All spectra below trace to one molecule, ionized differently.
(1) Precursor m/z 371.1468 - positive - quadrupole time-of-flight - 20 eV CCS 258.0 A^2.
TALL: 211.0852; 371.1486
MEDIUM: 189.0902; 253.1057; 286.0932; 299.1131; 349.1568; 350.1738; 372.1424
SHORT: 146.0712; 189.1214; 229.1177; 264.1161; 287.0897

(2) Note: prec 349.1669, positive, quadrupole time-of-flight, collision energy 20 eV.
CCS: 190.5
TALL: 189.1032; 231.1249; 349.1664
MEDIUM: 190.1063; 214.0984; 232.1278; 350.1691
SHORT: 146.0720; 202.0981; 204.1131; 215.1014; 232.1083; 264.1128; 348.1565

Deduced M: 348.1576 from 371.1468 as [M+Na]+; 348.1596 from 349.1669 as [M+H]+.
What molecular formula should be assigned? C20H20N4O2. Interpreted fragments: from the [M+Na]+ precursor, 286.0932 C16H13N3NaO+; 264.1161 C16H14N3O+; 253.1057 C12H14N4NaO+; 211.0852 C11H12N2NaO+; 146.0712 C8H8N3+. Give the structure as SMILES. O=C1CCCN1c1ccc(NCc2noc(Cc3ccccc3)n2)cc1.
